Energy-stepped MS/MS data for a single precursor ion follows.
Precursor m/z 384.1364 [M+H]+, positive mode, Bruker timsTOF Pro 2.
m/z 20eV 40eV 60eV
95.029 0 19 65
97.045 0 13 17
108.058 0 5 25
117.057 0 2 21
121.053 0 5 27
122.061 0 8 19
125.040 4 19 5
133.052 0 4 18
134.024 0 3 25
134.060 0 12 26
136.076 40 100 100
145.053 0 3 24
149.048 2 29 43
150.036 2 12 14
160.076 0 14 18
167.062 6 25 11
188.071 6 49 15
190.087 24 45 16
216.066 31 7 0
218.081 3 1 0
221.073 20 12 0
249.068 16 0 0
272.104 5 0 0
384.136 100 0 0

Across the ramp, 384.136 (C20H19FN3O4+) is the base peak at the low end and 136.076 (C8H10NO+) at the high end.
Main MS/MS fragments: 249.068 C12H10FN2O3+; 221.073 C11H10FN2O2+; 190.087 C11H12NO2+; 167.062 C8H8FN2O+; 136.076 C8H10NO+; 134.060 C8H8NO+; 134.024 C7H4NO2+; 133.052 C8H7NO+. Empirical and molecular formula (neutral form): C20H18FN3O4. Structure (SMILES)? c1c(F)cccc1OCc1noc(C2CC(=O)N(c3ccc(OC)cc3)C2)n1.
